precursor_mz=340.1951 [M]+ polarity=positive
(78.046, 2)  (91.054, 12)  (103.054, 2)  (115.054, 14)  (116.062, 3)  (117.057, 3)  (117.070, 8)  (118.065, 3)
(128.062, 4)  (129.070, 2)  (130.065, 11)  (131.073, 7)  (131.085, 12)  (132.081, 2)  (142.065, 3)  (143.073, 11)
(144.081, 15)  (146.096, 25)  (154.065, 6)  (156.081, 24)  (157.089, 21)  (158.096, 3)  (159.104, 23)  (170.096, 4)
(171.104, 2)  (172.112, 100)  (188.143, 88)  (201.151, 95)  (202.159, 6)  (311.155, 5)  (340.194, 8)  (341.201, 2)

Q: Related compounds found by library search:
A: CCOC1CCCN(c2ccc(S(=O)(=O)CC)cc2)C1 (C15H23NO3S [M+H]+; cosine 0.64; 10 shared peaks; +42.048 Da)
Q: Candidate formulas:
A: C21H25FN2O (+1.6 ppm), C13H32N4O2S2 (-3.0 ppm), C13H24N8O3 (-4.4 ppm); 17 CHNOPSFCl formulas within 5 ppm
Q: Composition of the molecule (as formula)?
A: C21H25FN2O
Q: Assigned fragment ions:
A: 201.151 C14H19N+; 188.143 C13H18N+; 172.112 C12H14N+
Q: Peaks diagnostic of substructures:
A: 91.054 = benzyl/tropylium
Q: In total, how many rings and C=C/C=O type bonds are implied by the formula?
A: 10
Q: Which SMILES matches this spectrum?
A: CCCN1CCCc2cc(CCNC(=O)c3ccccc3F)ccc21
Q: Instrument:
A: Orbitrap ID-X, MSn scans merged into one pseudo-MS2
Q: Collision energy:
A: merged NCE 20/30/40/60
